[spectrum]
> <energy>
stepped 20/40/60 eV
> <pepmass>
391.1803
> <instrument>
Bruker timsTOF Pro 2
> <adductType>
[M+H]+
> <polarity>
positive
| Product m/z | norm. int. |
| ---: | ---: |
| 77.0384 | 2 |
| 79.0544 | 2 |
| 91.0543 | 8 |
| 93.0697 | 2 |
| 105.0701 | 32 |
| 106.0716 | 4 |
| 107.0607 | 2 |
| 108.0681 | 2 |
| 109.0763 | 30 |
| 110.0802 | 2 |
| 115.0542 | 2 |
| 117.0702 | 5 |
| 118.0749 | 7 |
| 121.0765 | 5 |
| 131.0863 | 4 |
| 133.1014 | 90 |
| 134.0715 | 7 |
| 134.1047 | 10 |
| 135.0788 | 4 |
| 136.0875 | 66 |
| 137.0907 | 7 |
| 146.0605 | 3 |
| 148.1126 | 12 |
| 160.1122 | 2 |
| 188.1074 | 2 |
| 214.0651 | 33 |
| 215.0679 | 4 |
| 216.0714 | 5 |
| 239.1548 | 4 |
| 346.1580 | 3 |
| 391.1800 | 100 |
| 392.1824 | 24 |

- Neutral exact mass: 390.1726
- Formula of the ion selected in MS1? C19H27N4O3S+
- For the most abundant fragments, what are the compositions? 136.0875 C7H10N3+; 133.1014 C10H13+; 105.0701 C8H9+
- Determine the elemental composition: C19H26N4O3S
- Unsaturation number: 9
- Resolved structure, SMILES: CC(C)c1ccc(CNC(=O)C2c3cnn(C)c3CCN2S(C)(=O)=O)cc1
